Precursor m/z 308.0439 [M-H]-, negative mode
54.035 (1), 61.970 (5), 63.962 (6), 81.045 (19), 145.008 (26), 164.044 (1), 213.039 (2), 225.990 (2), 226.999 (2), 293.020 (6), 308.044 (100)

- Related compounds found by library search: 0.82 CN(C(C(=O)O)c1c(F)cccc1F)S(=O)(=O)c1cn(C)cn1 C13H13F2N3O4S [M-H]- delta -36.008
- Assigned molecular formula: C9H10F3N5O2S
- Parent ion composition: C9H9F3N5O2S-
- Assign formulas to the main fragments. 293.020 C8H6F3N5O2S-; 145.008 C4H5N2O2S-; 81.045 C4H5N2-; 63.962 O2S-; 61.970 NOS-
- 2D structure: FC(F)(F)c1nn(C)cc1NS(=O)(=O)c1cnn(C)c1
- Which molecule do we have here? 1-methyl-N-[1-methyl-3-(trifluoromethyl)-1H-pyrazol-4-yl]-1H-pyrazole-4-sulfonamide
- Which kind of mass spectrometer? Orbitrap ID-X
- CE: merged NCE 20/45/60
